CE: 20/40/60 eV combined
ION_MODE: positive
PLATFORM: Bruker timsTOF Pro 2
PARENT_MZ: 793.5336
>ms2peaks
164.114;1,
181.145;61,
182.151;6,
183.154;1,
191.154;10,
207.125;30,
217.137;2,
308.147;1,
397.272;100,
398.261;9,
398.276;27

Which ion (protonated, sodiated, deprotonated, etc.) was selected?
[2M+H]+
Formula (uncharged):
C22H32N6O
Identify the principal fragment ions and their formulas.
397.272 C22H33N6O+, 207.125 C10H15N4O+, 181.145 C9H17N4+
Proposed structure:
O=C(NCCc1nnc2n1CCCCC2)NC1CCN(Cc2ccccc2)CC1
